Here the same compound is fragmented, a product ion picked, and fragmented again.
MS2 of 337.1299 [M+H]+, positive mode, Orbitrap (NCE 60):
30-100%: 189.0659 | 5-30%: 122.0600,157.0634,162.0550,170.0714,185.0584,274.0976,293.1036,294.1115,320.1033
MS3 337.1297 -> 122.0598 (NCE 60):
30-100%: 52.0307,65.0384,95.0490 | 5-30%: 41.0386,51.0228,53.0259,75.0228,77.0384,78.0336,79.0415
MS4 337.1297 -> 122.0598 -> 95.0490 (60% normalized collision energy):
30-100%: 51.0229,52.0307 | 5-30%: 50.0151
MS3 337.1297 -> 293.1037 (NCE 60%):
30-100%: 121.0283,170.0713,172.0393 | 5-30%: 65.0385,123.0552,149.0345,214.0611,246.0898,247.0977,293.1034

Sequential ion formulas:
C18H17N4O3+ -(C11H9N3O2)-> C7H8NO+ -(CHN)-> C6H7O+
C18H17N4O3+ -(C2H4O)-> C16H13N4O2+
{"formula": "C18H16N4O3", "smiles": "COc1ccc(Nc2nccc(Nc3cccc(C(=O)O)c3)n2)cc1"}
